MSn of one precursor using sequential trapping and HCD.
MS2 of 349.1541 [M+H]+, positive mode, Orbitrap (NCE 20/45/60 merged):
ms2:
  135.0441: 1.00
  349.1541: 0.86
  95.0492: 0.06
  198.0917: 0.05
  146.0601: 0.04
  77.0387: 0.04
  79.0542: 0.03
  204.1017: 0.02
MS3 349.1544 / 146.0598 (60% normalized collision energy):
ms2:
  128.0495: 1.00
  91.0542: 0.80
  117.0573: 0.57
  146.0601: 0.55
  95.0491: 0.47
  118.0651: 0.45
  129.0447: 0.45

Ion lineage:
C21H21N2O3+, minus C12H13NO2 gives C9H8NO+
1. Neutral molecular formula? C21H20N2O3
2. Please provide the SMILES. COc1ccccc1C(=O)N1CCC(Oc2cccc3cccnc23)C1
